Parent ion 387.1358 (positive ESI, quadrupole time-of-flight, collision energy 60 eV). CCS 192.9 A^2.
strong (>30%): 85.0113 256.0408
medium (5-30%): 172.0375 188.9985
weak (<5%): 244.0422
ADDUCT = [M+H]+
FORMULA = C18H21F3N2O2S
PRECURSOR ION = C18H22F3N2O2S+
GROUPS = alcohol; methoxy; tertiary amine; benzene ring; pyrrolidine; thiazole; trifluoromethyl
SMILES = COC1CC(CO)N(Cc2sc(-c3ccc(C(F)(F)F)cc3)nc2C)C1
